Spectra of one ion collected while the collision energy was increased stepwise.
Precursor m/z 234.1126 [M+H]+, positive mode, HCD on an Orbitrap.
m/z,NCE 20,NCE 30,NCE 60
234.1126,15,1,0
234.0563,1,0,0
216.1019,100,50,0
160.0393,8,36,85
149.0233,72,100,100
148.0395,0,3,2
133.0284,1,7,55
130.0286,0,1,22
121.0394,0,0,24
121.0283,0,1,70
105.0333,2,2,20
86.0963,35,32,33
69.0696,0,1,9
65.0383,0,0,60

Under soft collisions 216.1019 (C13H14NO2+) leads; under hard collisions 149.0233 (C8H5O3+) leads.
Which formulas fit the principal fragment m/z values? 216.1019 C13H14NO2+; 160.0393 C9H6NO2+; 149.0233 C8H5O3+; 133.0284 C8H5O2+; 130.0286 C8H4NO+; 121.0283 C7H5O2+; 105.0333 C7H5O+; 86.0963 C5H12N+. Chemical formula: C13H15NO3. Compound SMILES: O=C(O)c1ccccc1C(=O)N1CCCCC1.
